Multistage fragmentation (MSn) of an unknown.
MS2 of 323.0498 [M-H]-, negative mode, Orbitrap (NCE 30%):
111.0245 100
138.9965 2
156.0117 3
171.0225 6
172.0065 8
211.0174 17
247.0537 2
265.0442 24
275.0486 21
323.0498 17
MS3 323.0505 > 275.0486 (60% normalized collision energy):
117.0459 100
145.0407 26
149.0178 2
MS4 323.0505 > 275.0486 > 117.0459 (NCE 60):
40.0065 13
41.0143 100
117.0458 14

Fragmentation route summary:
C14H12FN2O4S- -(CHFO)-> C13H11N2O3S-
Anyone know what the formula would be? C14H13FN2O4S. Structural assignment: COC(=O)c1sc(NC(=O)COc2ccccc2F)nc1C.
